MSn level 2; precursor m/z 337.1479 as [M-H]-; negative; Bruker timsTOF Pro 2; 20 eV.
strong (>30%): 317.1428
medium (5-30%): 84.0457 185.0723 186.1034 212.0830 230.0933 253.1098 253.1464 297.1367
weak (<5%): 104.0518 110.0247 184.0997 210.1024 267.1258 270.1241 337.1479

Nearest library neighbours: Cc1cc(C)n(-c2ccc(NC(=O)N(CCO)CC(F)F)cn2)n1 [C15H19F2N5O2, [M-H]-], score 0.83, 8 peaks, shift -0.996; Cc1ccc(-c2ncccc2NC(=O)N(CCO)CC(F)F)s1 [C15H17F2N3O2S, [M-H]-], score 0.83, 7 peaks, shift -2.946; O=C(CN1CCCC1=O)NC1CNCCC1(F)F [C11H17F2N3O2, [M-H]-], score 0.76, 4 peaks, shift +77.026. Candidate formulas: C16H20F2N4O2 (-0.8 ppm), C19H19FN4O (+2.6 ppm), C18H23FO5 (+6.6 ppm), C12H16F2N10 (+7.2 ppm); 48 CHNOPSFCl formulas within 10 ppm. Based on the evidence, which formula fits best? C16H20F2N4O2. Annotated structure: Cc1ccc(-n2cc(NC(=O)N(CCO)CC(F)F)cn2)c(C)c1.
